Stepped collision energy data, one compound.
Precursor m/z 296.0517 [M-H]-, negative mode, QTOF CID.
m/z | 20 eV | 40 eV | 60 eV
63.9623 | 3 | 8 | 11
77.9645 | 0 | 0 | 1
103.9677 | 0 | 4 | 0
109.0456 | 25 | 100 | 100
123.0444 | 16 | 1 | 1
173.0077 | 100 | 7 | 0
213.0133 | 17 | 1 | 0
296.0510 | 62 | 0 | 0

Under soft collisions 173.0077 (C7H6FO2S-) leads; under hard collisions 109.0456 (C7H6F-) leads.
- Formula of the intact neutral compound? C12H12FN3O3S
- Translate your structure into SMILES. O=S(=O)(Cc1ccccc1F)Nc1noc(C2CC2)n1
- Common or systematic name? N-(5-cyclopropyl-1,2,4-oxadiazol-3-yl)-1-(2-fluorophenyl)methanesulfonamide
